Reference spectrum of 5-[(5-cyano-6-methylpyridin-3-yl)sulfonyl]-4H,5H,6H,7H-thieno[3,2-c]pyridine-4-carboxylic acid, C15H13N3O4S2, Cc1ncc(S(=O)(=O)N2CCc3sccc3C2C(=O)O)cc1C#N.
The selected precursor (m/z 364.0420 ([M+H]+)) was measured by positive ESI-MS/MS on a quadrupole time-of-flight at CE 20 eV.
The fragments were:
136.0222 = 16 = C7H6NS+
138.0374 = 4 = C7H8NS+
155.0160 = 2 = C7H7O2S+
182.0277 = 100 = C8H8NO2S+
183.0267 = 11
210.0337 = 10 = C8H8N3O2S+
318.0376 = 24 = C14H12N3O2S2+
364.0428 = 65 = C15H14N3O4S2+
Ion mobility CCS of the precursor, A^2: 184.3
